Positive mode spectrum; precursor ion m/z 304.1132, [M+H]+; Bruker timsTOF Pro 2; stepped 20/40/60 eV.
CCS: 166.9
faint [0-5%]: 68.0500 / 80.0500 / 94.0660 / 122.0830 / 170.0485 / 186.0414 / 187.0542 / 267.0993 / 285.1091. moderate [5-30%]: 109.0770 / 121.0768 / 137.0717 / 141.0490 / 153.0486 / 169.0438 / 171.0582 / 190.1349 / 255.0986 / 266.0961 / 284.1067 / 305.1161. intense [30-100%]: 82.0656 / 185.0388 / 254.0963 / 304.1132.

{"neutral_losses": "FH (hydrogen fluoride) to 284.1067", "formula": "C12H18FN3O3S", "smiles": "O=S(=O)(c1cn2c(n1)CCCC2)N1CCC(F)(CO)C1"}
